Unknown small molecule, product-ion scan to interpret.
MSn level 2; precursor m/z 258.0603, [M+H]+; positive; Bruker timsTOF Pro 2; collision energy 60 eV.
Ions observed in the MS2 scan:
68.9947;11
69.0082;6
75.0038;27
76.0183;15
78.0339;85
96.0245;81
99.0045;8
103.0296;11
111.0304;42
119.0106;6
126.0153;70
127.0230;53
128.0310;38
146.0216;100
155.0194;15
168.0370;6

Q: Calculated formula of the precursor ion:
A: C9H7F3N5O+
Q: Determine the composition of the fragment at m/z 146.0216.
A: C6H3F3N+
Q: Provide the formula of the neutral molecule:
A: C9H6F3N5O
Q: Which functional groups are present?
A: amide; pyridine; trifluoromethyl
Q: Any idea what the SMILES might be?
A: O=C(Nc1nnc[nH]1)c1ccc(C(F)(F)F)nc1
